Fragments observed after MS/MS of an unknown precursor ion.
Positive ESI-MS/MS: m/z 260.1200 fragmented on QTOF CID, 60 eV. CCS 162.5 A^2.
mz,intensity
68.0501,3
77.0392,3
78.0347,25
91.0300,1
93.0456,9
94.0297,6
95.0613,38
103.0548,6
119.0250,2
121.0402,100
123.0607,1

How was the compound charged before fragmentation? [M+H]+. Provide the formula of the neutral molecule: C14H14FN3O. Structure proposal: N(C(=O)NC(C)c1cccc(F)c1)c1cccnc1.
